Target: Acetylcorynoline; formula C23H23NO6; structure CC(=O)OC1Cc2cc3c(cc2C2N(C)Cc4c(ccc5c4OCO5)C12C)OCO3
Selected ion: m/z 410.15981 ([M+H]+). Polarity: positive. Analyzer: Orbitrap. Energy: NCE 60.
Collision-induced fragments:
Big peaks [>30%]: 261.09143 [C18H13O2+]; 231.08095; 289.08695 [C19H13O3+]; 203.08580; 190.08637 [C11H12NO2+]; 202.08632 [C12H12NO2+]; 135.04395 [C8H7O2+]; 246.06815 [C17H10O2+]; 176.07079 [C10H10NO2+]
Mid-size peaks [5-30%]: 274.06329; 162.05507 [C9H8NO2+]; 145.06476 [C10H9O+]
